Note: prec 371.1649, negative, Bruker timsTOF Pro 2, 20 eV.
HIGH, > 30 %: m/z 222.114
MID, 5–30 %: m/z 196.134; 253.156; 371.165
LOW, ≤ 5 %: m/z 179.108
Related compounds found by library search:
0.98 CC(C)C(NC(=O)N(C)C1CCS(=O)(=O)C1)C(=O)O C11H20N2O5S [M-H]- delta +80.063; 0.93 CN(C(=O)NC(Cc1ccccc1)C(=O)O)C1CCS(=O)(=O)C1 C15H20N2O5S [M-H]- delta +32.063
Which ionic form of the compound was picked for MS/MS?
[M-H]-
Enter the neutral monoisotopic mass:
372.1719
Anyone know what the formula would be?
C17H28N2O5S
Annotate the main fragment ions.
253.156 C13H21N2O3-, 222.114 C12H16NO3-, 196.134 C11H18NO2-, 179.108 C11H15O2-
Proposed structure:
CN(C(=O)NC(C(=O)O)C(C1CCC1)C1CCC1)C1CCS(=O)(=O)C1
